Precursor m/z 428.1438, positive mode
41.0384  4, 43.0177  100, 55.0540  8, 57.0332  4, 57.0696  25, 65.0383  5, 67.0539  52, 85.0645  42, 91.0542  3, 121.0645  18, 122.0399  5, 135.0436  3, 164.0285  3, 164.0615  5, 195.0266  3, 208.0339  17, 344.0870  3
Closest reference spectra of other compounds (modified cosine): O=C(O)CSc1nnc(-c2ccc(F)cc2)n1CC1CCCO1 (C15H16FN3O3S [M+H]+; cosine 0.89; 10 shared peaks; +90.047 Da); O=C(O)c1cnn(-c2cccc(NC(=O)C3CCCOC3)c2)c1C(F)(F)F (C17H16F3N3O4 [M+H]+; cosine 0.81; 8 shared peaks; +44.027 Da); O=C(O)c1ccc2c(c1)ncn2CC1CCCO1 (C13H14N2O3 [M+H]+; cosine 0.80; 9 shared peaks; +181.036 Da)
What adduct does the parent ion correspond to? [M+H]+
Anyone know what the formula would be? C22H22FN3O3S
PRECURSOR_FORMULA: C22H23FN3O3S+
List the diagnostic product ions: 57.0696 = butyl cation
Unsaturation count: 13
Candidate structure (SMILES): COc1cccc(C(=O)CSc2nnc(-c3ccc(F)cc3)n2CC2CCCO2)c1
Which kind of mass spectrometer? Orbitrap ID-X
Collision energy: 60% (normalized)
